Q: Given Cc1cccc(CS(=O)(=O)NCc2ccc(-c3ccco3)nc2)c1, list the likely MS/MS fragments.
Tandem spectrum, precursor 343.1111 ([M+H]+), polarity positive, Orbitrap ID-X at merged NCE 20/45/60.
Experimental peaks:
strong (>30%): 145.052 [C9H7NO+] 173.071 [C10H9N2O+] 343.111 [C18H19N2O3S+]
medium (5-30%): 118.065 [C8H8N+] 145.076 [C9H9N2+] 160.075 [C10H10NO+] 174.079 [C10H10N2O+] 177.042 221.038 [C10H9N2O2S+]
weak (<5%): 105.070 [C8H9+] 148.039
